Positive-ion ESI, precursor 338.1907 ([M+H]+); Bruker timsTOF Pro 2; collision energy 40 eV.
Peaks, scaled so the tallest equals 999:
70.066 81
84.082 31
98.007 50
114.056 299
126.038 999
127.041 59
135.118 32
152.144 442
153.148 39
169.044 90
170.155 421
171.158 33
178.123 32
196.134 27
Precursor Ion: C17H28N3O2S+
Fragments: 178.123 C11H16NO+; 170.155 C10H20NO+; 169.044 C7H9N2OS+; 152.144 C10H18N+; 135.118 C10H15+; 126.038 C6H8NS+; 98.007 C4H4NS+; 70.066 C4H8N+
Formula: C17H27N3O2S
Smiles: CCC(NC(=O)N1CCCC1C1CCCCC1O)c1nccs1
